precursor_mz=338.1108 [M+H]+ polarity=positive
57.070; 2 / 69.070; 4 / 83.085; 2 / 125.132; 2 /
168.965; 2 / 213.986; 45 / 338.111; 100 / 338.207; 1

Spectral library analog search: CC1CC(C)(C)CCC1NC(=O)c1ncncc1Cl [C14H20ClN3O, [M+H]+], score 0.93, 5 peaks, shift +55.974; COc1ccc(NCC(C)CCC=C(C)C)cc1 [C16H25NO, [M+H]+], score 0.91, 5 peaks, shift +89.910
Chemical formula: C17H24BrNO
Structure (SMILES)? CC1CC(NC(=O)Cc2ccc(Br)cc2)CC(C)(C)C1
Which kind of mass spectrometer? Orbitrap ID-X
Which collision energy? NCE 20
